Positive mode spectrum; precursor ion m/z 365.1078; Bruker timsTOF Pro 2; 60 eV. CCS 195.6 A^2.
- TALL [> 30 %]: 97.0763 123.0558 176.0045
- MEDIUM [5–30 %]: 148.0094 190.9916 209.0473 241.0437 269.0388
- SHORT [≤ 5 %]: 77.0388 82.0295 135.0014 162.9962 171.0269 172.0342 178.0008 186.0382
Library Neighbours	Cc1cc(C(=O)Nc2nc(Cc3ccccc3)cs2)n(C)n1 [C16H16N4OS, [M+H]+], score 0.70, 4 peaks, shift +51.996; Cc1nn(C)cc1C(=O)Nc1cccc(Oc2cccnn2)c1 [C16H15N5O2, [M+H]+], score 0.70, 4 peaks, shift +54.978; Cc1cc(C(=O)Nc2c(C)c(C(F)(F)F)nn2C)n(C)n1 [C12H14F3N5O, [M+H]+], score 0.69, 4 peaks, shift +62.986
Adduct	[M+H]+
Neutral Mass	364.0994
Candidate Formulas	C16H23ClFO4P (-0.4 ppm), C12H16N10S2 (+1.2 ppm), C19H16N4O2S (+3.1 ppm), C21H14F2N2O2 (-5.0 ppm), C10H15F2N8O3P (+8.9 ppm); 131 CHNOPSFCl formulas within 10 ppm
Formula	C19H16N4O2S
Diagnostic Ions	77.0388 = phenyl
Smiles	Cc1cc(C(=O)Nc2nc3ccc(Oc4ccccc4)cc3s2)n(C)n1
